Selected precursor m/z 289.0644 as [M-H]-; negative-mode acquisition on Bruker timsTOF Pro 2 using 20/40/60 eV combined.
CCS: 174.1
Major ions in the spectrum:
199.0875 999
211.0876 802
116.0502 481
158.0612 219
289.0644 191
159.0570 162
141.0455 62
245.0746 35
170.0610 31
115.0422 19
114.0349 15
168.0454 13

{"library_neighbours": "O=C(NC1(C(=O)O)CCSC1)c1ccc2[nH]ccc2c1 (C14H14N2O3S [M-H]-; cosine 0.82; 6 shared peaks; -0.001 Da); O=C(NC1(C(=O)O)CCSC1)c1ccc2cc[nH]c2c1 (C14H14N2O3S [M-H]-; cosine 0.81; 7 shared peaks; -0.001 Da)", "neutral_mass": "290.0725", "candidate_formulas": "C7H17ClFN4O3P (+2.0 ppm), C14H14N2O3S (-2.9 ppm), C14H17ClF2S (+3.2 ppm), C7H19N2O6PS (+5.3 ppm); 55 CHNOPSFCl formulas within 10 ppm", "formula": "C14H14N2O3S", "groups": "carboxylic acid, amide, thioether, benzene ring, indole", "smiles": "c1(C(=O)NC2(C(=O)O)CCSC2)cccc2cc[nH]c12"}
